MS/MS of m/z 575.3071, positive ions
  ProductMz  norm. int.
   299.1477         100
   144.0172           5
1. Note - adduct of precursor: [2M+Na]+
2. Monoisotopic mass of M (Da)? 276.1586
3. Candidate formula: C14H20N4O2
4. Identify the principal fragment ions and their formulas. 299.1477 C14H20N4NaO2+, 144.0172 C5H3N3NaO+
5. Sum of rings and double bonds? 7
6. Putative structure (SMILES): O=C(Nc1cccnn1)N1CCC2(CCOCC2)CC1
7. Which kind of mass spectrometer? Bruker timsTOF Pro 2
8. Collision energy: stepped 20/40/60 eV
9. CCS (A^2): 252.1
